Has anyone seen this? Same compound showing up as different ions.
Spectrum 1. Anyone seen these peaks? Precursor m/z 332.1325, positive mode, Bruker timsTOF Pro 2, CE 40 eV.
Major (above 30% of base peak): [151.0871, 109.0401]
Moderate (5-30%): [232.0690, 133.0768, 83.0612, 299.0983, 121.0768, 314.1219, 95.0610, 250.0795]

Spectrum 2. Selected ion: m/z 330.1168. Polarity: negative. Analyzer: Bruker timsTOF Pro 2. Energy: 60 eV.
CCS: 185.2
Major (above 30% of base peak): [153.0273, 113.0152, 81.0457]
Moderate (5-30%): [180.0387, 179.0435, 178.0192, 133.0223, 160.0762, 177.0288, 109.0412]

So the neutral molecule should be 331.1252 from 332.1325 as [M+H]+; 331.1241 from 330.1168 as [M-H]-.
{"formula": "C16H15F2N5O", "fragments": "from the [M+H]+ precursor, 299.0983 C15H11F2N5+; 232.0690 C12H8F2N3+; 151.0871 C8H11N2O+; 109.0401 C5H5N2O+; 83.0612 C4H7N2+", "smiles": "C1CC(Nc2ncnc3cc(F)c(F)cc23)C(c2nccn2C)O1"}
